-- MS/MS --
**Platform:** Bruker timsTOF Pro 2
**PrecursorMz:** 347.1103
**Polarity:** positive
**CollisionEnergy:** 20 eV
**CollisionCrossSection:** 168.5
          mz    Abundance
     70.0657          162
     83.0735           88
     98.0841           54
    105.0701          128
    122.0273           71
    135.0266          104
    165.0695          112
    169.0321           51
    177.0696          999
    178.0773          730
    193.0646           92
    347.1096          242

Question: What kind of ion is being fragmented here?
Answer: [M+H]+
Question: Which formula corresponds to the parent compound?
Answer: C14H22N2O4S2
Question: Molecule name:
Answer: N-[2-(N-cyclopropyl-2-ethylbenzenesulfonamido)ethyl]methanesulfonamide
Question: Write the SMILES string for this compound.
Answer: C(CNS(C)(=O)=O)N(C1CC1)S(=O)(=O)c1ccccc1CC
